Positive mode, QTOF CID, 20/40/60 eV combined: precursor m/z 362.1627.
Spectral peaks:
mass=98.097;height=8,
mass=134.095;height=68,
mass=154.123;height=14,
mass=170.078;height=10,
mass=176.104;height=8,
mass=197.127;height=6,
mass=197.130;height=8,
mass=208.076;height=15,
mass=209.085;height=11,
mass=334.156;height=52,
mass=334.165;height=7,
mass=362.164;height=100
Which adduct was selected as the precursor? [M+Na]+. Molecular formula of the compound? C15H25N5O2S. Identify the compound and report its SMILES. CC1CCCC(C)N1C(=O)CSc1nnnn1C1CCOCC1.
